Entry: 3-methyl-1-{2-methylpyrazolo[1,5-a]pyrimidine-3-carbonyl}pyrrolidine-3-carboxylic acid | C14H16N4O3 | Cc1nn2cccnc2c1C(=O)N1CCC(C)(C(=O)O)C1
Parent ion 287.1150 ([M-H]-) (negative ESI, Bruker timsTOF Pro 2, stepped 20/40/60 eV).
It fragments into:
n	m/z	Rel. Int.
1	104.0498	343
2	132.0565	1000
3	243.1251	200
4	287.1151	640
CCS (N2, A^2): 182.3
